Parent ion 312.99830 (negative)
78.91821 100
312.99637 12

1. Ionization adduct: [M-H]-
2. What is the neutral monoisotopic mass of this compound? 314.0055
3. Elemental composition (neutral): C15H11BrN2O
4. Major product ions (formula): 78.91821 Br-
5. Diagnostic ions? 78.91821 = bromide
6. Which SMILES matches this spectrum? Cc1nn(-c2ccc(Br)cc2)c2c(=O)ccccc12
7. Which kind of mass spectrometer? Orbitrap ID-X
8. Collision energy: 45% (normalized)
